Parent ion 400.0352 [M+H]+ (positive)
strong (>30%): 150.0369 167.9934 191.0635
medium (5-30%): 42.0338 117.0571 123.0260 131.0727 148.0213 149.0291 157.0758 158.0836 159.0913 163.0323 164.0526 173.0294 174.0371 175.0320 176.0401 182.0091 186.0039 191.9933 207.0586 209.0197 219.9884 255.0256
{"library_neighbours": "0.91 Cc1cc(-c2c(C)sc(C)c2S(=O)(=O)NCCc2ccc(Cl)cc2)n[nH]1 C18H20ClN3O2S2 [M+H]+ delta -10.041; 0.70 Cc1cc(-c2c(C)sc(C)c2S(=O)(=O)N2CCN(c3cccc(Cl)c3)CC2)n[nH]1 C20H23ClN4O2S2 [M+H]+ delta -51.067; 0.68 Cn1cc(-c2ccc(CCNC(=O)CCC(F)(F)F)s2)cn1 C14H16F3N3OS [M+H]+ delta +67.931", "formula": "C16H15ClFN3O2S2", "fragments": "176.0401 C9H8N2S+, 174.0371 C10H8NS+, 173.0294 C10H7NS+", "rdbe": "10", "name": "N-(3-chloro-4-fluorophenyl)-2,5-dimethyl-4-(3-methyl-1H-pyrazol-5-yl)thiophene-3-sulfonamide", "smiles": "Cc1cc(-c2c(C)sc(C)c2S(=O)(=O)Nc2ccc(F)c(Cl)c2)n[nH]1", "instrument": "Orbitrap ID-X", "collision_energy": "60% (normalized)"}
